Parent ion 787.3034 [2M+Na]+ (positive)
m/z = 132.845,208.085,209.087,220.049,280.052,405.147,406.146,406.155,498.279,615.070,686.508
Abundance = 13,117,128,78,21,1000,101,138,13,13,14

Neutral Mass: 382.1576
Formula: C19H22N6OS
Precursor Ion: C38H44N12NaO2S2+
Fragments: 405.147 C19H22N6NaOS+, 208.085 C11H11N3Na+
Smiles: CC(C)n1nccc1NC(=O)CSc1nc(C2CC2)n(-c2ccccc2)n1
Instrument: Bruker timsTOF Pro 2
Collision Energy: 60 eV
Ccs: 284.5
